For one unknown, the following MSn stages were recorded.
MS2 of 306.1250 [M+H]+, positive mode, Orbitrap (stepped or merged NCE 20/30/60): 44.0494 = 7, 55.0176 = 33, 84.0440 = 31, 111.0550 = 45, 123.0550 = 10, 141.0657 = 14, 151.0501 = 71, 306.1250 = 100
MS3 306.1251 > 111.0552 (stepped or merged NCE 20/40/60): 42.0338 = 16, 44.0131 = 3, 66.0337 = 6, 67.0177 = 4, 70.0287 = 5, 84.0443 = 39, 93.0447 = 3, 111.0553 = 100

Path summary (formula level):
C15H17FN3O3+ -(C10H10FNO2)-> C5H7N2O+
Provide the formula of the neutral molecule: C15H16FN3O3. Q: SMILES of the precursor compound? c1(F)ccc(OCCNC(=O)Cn2cnc(C)cc2=O)cc1.
